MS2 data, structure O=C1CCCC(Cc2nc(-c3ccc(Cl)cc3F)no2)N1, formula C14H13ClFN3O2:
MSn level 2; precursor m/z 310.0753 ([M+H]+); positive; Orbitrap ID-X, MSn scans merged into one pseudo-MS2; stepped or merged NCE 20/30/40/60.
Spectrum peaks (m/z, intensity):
43.0178:37[C2H3O+] 55.0178:572[C3H3O+] 55.0541:31[C4H7+] 70.0650:134[C4H8N+] 98.0600:999[C5H8NO+] 108.9840:85[C6H2Cl+] 123.9948:67 136.0431:54[C7H5FN2+] 156.9963:29 171.0121:371[C7H5ClFN2+] 213.0226:120[C9H7ClFN2O+] 310.0751:68[C14H14ClFN3O2+]
